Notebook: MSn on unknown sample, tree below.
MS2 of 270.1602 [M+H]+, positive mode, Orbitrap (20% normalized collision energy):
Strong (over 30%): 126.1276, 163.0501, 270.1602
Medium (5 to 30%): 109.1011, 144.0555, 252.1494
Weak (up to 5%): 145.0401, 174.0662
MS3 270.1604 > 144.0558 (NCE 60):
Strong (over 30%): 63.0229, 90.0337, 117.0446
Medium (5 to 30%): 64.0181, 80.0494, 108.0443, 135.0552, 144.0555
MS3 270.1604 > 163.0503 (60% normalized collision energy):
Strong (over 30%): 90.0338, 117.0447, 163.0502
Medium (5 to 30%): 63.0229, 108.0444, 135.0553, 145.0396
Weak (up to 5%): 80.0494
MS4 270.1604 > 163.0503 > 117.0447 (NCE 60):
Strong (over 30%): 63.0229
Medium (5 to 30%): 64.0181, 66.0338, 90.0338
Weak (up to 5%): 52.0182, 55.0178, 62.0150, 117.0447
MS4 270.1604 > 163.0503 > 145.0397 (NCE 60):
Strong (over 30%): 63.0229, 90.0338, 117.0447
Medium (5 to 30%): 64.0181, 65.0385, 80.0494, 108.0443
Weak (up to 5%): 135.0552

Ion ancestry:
C16H20N3O+ -(C8H14O)-> C8H6N3+
FORMULA	C16H19N3O
SMILES	O=C(c1c[nH]c2cccnc12)N1CCCC1C1CCC1
